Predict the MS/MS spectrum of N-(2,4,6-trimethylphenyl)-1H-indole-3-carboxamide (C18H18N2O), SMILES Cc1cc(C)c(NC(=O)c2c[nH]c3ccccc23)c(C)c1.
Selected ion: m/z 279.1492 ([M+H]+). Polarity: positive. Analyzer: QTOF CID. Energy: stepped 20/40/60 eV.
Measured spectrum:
89.039  14
91.055  4
106.065  12
116.050  37
118.066  14
119.086  4
120.082  7
121.089  38
134.097  3
136.113  49
144.045  100
162.092  3
279.150  93
